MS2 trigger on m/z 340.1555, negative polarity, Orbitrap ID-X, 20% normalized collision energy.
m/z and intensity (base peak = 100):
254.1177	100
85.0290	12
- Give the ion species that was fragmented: [M-H]-
- Formula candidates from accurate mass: C11H25FN5O4P (-0.1 ppm), C20H23NO4 (+0.2 ppm), C18H25F2NOS (+0.8 ppm), C15H24ClN5O2 (+2.7 ppm); 20 CHNOPSFCl formulas within 5 ppm
- What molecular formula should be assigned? C20H23NO4
- Which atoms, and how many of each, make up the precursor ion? C20H22NO4-
- Which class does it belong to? Phenoxyacetic acid derivatives
- Output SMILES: O(c1ccc(CC(=O)Nc2cc(C)cc(C)c2)cc1)C(C)(C)C(=O)O
- Record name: Efaproxiral
